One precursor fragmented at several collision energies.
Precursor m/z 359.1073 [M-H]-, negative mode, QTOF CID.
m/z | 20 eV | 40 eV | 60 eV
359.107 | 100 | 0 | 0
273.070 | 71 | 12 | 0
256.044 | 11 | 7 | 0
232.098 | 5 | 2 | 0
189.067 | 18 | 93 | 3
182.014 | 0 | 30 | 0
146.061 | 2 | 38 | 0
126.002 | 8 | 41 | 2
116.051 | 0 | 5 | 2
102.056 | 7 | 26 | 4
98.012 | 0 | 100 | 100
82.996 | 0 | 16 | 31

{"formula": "C18H20N2O4S", "smiles": "CC(CC(=O)O)NC(=O)C(Cc1ccccc1)NC(=O)c1cccs1"}
